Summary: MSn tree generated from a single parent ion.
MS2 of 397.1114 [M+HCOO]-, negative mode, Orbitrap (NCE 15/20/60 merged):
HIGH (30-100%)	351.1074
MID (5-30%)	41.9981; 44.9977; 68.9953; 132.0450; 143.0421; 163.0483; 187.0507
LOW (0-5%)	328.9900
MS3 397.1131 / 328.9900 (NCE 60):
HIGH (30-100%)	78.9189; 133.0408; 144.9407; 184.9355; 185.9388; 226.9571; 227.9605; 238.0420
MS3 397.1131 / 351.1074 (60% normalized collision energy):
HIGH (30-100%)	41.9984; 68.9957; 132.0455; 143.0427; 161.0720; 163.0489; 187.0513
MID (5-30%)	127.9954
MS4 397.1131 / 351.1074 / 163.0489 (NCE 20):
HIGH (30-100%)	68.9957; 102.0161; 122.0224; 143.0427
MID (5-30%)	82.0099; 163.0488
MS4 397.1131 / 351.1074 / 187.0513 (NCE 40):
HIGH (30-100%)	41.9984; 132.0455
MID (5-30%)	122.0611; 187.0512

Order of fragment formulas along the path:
C17H16F3N4O4-, minus CH2O2 gives C16H14F3N4O2-, minus C10H8N2O2 gives C6H6F3N2-
C17H16F3N4O4-, minus CH2O2 gives C16H14F3N4O2-, minus C6H7F3N2 gives C10H7N2O2-
FORMULA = C16H15F3N4O2
SMILES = FC(F)(F)Cn1cc(C(=O)Nc2ccc3c(c2)C(=O)NCC3)c(C)n1
